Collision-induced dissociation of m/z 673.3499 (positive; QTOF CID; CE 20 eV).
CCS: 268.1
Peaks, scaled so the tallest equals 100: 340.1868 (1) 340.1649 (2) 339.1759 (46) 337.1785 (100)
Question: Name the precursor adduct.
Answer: [2M+H]+
Question: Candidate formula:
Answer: C17H25ClN4O
Question: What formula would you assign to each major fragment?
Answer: 337.1785 C17H26ClN4O+
